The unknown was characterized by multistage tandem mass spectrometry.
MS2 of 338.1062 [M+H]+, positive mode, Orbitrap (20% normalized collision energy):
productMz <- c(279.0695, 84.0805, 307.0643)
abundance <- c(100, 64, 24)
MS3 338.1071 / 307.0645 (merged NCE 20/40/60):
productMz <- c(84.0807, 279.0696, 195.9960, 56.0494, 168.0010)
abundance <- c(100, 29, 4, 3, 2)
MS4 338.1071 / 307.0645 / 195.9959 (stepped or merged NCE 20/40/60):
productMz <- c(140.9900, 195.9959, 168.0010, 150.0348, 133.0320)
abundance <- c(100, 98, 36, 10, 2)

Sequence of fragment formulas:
C16H18ClFN3O2+, minus CH5N gives C15H13ClFN2O2+, minus C6H9NO gives C9H4ClFNO+
Formula: C16H17ClFN3O2
Smiles: CNC(=O)C1CCCCN1C(=O)c1[nH]c2ccc(F)cc2c1Cl
